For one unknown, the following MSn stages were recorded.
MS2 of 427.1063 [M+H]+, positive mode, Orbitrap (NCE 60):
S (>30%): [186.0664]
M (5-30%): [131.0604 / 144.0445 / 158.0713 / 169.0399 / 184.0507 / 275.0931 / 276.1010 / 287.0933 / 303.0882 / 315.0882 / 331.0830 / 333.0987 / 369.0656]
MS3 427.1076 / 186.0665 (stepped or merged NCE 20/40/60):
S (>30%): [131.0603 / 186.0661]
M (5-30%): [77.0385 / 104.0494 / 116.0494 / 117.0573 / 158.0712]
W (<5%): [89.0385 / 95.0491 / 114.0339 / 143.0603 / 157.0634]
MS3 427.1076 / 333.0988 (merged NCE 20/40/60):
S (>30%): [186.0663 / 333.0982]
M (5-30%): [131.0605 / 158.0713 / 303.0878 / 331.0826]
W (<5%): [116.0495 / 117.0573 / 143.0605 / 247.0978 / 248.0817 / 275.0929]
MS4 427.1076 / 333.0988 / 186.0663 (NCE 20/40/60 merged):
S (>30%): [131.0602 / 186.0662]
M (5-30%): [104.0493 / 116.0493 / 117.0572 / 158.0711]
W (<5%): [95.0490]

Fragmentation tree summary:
C20H19N4O5S+, minus C2H6O2S gives C18H13N4O3+
FORMULA: C20H18N4O5S
SMILES: O=S(C)(=O)c1nn(-c2ccccc2)c2nc(-c3cccc(OC)c3OC)[nH]c(=O)c12
